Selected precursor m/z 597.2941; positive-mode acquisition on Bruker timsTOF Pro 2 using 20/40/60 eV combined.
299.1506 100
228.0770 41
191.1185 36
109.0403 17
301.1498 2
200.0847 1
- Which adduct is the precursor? [2M+H]+
- Assigned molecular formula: C16H18N4O2
- Peak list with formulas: 299.1506 C16H19N4O2+, 228.0770 C12H10N3O2+, 191.1185 C11H15N2O+, 109.0403 C5H5N2O+
- Deduced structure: c1(NC(=O)c2cc(C)n[nH]2)cccc(C(=O)N2CCCC2)c1
